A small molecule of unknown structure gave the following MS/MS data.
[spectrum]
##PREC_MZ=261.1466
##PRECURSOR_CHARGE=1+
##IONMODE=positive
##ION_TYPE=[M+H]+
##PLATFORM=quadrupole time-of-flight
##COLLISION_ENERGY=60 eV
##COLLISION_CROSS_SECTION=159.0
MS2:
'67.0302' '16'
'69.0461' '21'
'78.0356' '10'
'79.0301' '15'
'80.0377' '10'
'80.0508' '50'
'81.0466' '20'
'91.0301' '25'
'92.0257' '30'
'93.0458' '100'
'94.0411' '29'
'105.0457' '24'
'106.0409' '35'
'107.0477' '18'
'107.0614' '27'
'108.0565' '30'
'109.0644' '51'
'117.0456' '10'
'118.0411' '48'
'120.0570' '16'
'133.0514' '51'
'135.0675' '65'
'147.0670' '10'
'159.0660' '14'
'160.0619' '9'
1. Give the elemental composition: C12H16N6O
2. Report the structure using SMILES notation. C1CC1N(CCO)c1cc(-n2cccn2)nc(N)n1
